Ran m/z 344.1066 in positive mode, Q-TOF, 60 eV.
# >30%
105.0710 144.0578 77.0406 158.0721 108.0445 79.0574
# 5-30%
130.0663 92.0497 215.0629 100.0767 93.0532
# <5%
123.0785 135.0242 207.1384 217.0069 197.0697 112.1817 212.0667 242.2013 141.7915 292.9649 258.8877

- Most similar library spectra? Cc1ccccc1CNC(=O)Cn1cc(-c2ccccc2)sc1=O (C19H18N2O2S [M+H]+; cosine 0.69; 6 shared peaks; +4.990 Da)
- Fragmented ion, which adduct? [M+H]+
- Which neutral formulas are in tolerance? C17H17N3O3S (+0.8 ppm), C14H18FN3O4S (-2.6 ppm), C7H18ClF4N7S (+7.0 ppm); 76 CHNOPSFCl formulas within 10 ppm
- What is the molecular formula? C17H17N3O3S
- Top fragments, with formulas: 130.0663 C9H8N+, 92.0497 C6H6N+
- Give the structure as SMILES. CCC(=O)Nc1ccc(S(=O)(=O)Nc2ccc(CC#N)cc2)cc1
- So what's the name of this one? N-(4-{[4-(cyanomethyl)phenyl]sulfamoyl}phenyl)propanamide
